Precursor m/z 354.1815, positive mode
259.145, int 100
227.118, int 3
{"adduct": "[M+H]+", "formula": "C20H23N3O3", "smiles": "COc1cc(CN2CC(OC)CC2COc2cccnc2)ccc1C#N", "instrument": "Bruker timsTOF Pro 2", "collision_energy": "20 eV", "ccs": "180.1"}
